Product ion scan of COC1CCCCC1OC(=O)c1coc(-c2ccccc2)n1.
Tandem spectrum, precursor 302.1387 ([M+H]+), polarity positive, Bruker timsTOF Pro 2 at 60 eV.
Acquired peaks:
strong (>30%): 79.054 [C6H7+] 81.070 [C6H9+] 116.050 [C8H6N+]
medium (5-30%): 77.038 [C6H5+] 89.039 [C7H5+] 113.096 [C7H13O+] 115.056
weak (<5%): 66.046 [C5H6+] 130.066 [C9H8N+] 144.042 144.045 [C9H6NO+]
